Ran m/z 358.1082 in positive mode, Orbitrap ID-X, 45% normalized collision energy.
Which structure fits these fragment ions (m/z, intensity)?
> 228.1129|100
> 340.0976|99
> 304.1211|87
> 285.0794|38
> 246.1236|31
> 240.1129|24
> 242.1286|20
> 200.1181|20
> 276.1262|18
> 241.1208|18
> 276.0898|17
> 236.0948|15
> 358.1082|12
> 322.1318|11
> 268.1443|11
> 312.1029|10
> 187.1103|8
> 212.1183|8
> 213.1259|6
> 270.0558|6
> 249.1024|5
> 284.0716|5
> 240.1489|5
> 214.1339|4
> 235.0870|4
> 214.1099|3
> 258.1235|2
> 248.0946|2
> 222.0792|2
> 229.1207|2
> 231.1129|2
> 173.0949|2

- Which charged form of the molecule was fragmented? [M+H]+
- Mass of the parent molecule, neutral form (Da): 357.1011
- Can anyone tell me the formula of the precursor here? C16H22Cl2N3O2+
- Fragment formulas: 340.0976 C16H20Cl2N3O+, 304.1211 C16H19ClN3O+, 228.1129 C13H14N3O+
- Peak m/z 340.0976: C16H20Cl2N3O+
- Neutral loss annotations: H2O (water) to 340.0976
- Assigned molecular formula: C16H21Cl2N3O2
- RDB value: 7
- So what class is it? Benzimidazoles
- Substructures: carboxylic acid; aniline nitrogen; benzene ring; imidazole
- Resolved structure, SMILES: Cn1c(CCCC(=O)O)nc2cc(N(CCCl)CCCl)ccc21
- What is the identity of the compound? Bendamustine
